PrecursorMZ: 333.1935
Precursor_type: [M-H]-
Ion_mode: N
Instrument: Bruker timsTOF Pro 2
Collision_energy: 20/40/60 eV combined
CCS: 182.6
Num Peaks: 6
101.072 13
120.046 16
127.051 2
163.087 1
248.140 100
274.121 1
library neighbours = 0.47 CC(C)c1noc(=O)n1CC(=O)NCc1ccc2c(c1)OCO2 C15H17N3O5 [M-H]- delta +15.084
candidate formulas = C17H26N4O3 (+0.9 ppm), C17H26F4N2 (-7.3 ppm), C13H22N10O (+8.9 ppm); 20 CHNOPSFCl formulas within 10 ppm
formula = C17H26N4O3
precursor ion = C17H25N4O3-
smiles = CCCNC(=O)NC(C)(C)C(=O)NCCNC(=O)c1ccccc1
name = 2-methyl-N-[2-(phenylformamido)ethyl]-2-[(propylcarbamoyl)amino]propanamide
